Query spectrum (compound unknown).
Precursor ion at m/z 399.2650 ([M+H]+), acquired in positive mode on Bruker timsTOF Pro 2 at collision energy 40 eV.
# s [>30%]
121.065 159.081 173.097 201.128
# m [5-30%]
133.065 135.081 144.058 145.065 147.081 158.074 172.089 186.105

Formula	C24H34N2O3
Smiles	C1CCC12CC(C(=O)N1CCCC(NC(=O)CCC)C1)(c1ccc(OC)cc1)C2
Name	N-{1-[2-(4-methoxyphenyl)spiro[3.3]heptane-2-carbonyl]piperidin-3-yl}butanamide
